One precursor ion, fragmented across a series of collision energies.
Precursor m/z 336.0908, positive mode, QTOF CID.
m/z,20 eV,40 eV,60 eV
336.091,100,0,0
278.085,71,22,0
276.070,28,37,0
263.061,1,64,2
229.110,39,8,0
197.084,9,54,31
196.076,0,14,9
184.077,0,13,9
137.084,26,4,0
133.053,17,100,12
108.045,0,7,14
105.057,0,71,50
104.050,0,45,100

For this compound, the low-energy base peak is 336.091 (C16H18NO5S+) and the high-energy base peak is 104.050 (C7H6N+).
1. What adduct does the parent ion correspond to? [M+H]+
2. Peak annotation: 278.085 C14H16NO3S+, 276.070 C14H14NO3S+, 263.061 C13H13NO3S+, 196.076 C13H10NO+, 184.077 C12H10NO+, 137.084 C8H11NO+, 133.053 C8H7NO+, 108.045 C6H6NO+
3. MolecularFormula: C16H17NO5S
4. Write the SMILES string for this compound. COCC(=O)Nc1ccc(Oc2ccc(S(C)(=O)=O)cc2)cc1
